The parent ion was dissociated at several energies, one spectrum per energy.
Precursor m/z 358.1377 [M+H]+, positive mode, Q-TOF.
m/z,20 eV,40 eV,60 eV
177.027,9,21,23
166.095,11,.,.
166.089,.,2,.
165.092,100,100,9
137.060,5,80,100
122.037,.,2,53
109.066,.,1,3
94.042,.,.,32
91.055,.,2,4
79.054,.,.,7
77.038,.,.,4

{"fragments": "177.027 C6H4F3N2O+, 165.092 C10H13O2+", "formula": "C16H18F3N3O3", "smiles": "CCOc1cc(CNC(=O)c2cnn(CC(F)(F)F)c2)ccc1OC"}
